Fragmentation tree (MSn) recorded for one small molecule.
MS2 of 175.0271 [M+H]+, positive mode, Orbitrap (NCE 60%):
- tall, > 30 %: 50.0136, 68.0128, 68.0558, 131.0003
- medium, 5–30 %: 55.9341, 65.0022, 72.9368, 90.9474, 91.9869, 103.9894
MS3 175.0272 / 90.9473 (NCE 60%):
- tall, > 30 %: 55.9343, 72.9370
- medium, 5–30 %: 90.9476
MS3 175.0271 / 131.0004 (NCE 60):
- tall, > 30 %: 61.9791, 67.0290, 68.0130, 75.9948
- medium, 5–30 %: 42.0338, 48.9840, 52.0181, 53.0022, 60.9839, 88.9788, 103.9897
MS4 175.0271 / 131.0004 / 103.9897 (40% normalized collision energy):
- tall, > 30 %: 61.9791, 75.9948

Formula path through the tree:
C6H8ClN2O2+, minus C2H4O gives C4H4ClN2O+, minus CHN gives C3H3ClNO+
Molecular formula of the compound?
C6H7ClN2O2
Putative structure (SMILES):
COc1cc(Cl)nnc1OC
State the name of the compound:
6-CHLORO-3,4-DIMETHOXYPYRIDAZINE
